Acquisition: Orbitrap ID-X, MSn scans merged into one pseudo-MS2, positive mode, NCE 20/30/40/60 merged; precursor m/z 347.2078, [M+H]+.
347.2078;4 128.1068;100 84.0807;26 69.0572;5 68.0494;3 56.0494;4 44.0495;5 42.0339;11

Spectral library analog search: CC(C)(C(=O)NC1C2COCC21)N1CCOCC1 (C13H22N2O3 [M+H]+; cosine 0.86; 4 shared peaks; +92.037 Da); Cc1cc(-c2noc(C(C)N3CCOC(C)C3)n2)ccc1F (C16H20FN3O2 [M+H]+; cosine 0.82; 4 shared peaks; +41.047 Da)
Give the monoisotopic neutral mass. 346.2005
Deduce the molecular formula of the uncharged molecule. C18H26N4O3
Annotate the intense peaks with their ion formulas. 128.1068 C7H14NO+; 84.0807 C5H10N+; 69.0572 C4H7N+; 56.0494 C3H6N+; 44.0495 C2H6N+; 42.0339 C2H4N+
Putative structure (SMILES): N1(C(C)(C)C(=O)N2CCN(C(=O)c3ccccn3)CC2)CCOCC1
